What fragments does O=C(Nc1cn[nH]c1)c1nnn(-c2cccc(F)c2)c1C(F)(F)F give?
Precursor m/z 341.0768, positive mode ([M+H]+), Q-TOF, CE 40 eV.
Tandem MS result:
94.040 51 C4H4N3+
110.036 100 C4H4N3O+
132.025 15
135.049 29
147.036 17
182.022 34
184.038 23
188.061 13
198.048 27
202.028 28
210.017 48
215.074 22
221.034 15
225.057 23
230.023 79
253.053 20
Collision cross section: 183.4
